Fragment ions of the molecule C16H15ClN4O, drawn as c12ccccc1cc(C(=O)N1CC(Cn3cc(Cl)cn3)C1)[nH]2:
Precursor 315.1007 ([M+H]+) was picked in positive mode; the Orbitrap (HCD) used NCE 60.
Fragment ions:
• 89.038(8)
• 103.005(3)
• 115.005(10)
• 116.049(13)
• 130.065(5)
• 134.060(3)
• 144.044(100)
• 155.037(5)
• 172.063(6)
• 173.047(8)
• 198.043(5)
